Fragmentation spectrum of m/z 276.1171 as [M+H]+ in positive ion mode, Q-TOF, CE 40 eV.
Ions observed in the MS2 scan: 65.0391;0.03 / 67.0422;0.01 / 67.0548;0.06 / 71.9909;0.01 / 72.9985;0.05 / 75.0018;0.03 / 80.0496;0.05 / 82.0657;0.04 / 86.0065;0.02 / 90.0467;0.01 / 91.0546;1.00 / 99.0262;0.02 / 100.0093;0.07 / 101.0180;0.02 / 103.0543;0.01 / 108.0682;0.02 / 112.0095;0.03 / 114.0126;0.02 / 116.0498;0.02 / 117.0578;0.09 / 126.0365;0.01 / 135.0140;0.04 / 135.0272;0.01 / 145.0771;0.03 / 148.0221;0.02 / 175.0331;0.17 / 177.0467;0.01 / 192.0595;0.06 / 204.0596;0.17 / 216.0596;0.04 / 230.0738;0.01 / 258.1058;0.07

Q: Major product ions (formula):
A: 204.0596 C10H10N3S+, 175.0331 C9H7N2S+, 91.0546 C7H7+
Q: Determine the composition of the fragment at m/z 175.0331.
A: C9H7N2S+
Q: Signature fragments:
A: 91.0546 = benzyl/tropylium
Q: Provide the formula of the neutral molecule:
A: C14H17N3OS
Q: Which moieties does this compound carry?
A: alcohol, aniline nitrogen, benzene ring
Q: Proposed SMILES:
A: OC(CNc1nnc(Cc2ccccc2)s1)C1CC1
Q: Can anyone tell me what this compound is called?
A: 2-[(5-benzyl-1,3,4-thiadiazol-2-yl)amino]-1-cyclopropylethan-1-ol
